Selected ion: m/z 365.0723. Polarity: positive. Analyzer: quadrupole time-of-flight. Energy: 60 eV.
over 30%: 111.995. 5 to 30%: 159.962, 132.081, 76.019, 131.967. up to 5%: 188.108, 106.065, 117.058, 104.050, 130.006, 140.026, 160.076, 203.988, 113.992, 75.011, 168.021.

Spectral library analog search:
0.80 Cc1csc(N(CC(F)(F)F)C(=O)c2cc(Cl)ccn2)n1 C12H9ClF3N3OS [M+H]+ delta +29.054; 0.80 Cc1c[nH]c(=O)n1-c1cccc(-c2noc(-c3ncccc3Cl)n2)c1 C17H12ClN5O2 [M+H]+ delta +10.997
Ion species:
[M+H]+
What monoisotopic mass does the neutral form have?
364.0648
Assigned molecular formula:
C17H17ClN2O3S
Degree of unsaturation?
10
Compound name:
2-[(3-chloropyridin-2-yl)sulfonyl]-1-(1,2,3,4-tetrahydroquinolin-1-yl)propan-1-one
Structure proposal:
c1cnc(S(=O)(=O)C(C)C(=O)N2CCCc3ccccc32)c(Cl)c1
